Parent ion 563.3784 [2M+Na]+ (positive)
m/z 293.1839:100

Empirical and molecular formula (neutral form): C14H26N2O3. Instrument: Bruker timsTOF Pro 2. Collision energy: 40 eV. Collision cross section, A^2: 260.0.
